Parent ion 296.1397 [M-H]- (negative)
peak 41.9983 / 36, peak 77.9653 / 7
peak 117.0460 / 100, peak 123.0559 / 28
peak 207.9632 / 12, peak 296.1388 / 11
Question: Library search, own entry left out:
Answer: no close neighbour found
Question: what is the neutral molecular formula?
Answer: C17H19N3O2
Question: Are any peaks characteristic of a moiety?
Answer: 41.9983 = cyanate
Question: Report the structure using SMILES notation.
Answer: Cn1cc(C(N)=O)cc1C(=O)NCC1CC1c1ccccc1
Question: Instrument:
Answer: Orbitrap ID-X, MSn scans merged into one pseudo-MS2
Question: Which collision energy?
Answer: merged NCE 20/30/40/60
